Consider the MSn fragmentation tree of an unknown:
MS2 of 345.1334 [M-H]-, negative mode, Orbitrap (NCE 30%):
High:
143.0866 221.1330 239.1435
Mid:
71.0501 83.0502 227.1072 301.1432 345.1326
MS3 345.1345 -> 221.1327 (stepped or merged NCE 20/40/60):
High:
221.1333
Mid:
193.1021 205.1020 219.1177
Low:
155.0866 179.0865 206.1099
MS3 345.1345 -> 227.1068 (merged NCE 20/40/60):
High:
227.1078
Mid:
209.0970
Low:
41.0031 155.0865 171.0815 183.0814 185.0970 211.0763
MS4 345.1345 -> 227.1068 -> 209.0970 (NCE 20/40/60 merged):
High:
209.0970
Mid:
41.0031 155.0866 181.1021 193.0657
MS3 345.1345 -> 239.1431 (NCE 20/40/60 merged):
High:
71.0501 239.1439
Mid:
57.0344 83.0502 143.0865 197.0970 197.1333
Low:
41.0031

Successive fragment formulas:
C19H21O6- -(C2H4O6)-> C17H17-
C19H21O6- -(C4H6O4)-> C15H15O2- -(H2O)-> C15H13O-
C19H21O6- -(C2H2O5)-> C17H19O-
formula: C19H22O6
class: Diterpenoids
smiles: C1(=O)OC23C=CC(O)C1(C)C2C(C(=O)O)C12CC(=C)C(O)(CCC13)C2
name: Gibberellins
reported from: Prunus persica, Prunus davidiana, Prunus cerasus, Prunus avium and others
